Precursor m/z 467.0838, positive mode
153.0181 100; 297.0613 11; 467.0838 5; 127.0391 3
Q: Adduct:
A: [M+H-H2O]+
Q: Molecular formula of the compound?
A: C20H20O14
Q: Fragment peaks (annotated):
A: 297.0613 C13H13O8+; 153.0181 C7H5O4+; 127.0391 C6H7O3+
Q: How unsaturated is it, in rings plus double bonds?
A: 11
Q: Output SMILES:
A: O=C(OCC1OC(O)C(O)(COC(=O)c2cc(O)c(O)c(O)c2)C1O)c1cc(O)c(O)c(O)c1
Q: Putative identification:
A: Hamamelitannin
Q: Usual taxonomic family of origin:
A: Hamamelidaceae
Q: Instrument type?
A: Orbitrap ID-X
Q: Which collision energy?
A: NCE 15%
